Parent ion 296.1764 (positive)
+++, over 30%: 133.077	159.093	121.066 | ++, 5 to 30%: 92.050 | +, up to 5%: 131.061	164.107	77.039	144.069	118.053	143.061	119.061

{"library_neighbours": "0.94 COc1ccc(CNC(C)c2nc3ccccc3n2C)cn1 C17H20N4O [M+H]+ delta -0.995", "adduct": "[M+H]+", "formula": "C18H21N3O", "precursor_ion": "C18H22N3O+", "fragments": "159.093 C10H11N2+; 133.077 C8H9N2+; 121.066 C8H9O+", "smiles": "CC(NCc1cccc(CO)c1)c1nc2ccccc2n1C", "name": "[3-({[1-(1-methyl-1H-1,3-benzodiazol-2-yl)ethyl]amino}methyl)phenyl]methanol", "instrument": "Bruker timsTOF Pro 2", "collision_energy": "40 eV", "ccs": "161.3"}
